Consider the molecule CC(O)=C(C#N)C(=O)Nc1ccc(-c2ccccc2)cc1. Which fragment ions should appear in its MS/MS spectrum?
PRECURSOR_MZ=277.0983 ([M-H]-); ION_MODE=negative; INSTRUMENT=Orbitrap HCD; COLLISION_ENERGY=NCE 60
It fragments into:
strong (>30%): 82.030 168.082
medium (5-30%): 40.019 41.003 65.998
